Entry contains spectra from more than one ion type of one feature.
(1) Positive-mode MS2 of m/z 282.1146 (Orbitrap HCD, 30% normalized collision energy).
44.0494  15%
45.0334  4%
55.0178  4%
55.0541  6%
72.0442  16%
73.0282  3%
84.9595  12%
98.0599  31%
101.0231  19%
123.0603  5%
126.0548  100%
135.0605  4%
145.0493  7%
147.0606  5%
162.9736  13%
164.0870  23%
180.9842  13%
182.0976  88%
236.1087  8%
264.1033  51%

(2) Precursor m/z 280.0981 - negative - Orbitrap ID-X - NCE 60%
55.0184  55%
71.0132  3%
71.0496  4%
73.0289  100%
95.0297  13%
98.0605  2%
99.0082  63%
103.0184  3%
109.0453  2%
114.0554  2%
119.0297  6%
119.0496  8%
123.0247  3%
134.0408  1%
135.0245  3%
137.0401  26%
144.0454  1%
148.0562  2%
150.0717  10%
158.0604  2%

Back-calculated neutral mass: 281.1073 from 282.1146 as [M+H]+, 281.1054 from 280.0981 as [M-H]-.
{"formula": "C14H16FNO4", "fragments": "from the [M+H]+ precursor, 264.1033 C14H15FNO3+; 182.0976 C10H13FNO+; 164.0870 C10H11FN+; 126.0548 C6H8NO2+; 98.0599 C5H8NO+", "smiles": "O=C(O)CCC(=O)N1CCOC(c2ccc(F)cc2)C1"}
